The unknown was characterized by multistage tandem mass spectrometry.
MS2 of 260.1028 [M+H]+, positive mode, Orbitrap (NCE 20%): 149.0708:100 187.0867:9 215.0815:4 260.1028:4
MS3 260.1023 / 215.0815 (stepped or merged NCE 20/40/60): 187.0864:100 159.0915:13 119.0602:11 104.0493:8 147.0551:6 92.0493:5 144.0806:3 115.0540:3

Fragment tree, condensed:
C13H14N3O3+, minus CH3NO gives C12H11N2O2+
FORMULA: C13H13N3O3
CLASS: Isoindoles and derivatives / Isoindolines
SMILES: C1CC(=O)NC(=O)C1N1Cc2c(N)cccc2C1=O
NAME: Lenalidomide
